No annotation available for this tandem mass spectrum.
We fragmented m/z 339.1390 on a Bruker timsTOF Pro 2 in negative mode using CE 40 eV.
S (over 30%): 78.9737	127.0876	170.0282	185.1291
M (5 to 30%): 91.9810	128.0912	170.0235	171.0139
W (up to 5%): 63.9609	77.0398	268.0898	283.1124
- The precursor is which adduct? [M-H]-
- Which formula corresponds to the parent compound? C16H24N2O4S
- Common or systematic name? N-(3-hydroxypropyl)-1-phenylmethanesulfonylpiperidine-4-carboxamide
- 2D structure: O=C(NCCCO)C1CCN(S(=O)(=O)Cc2ccccc2)CC1
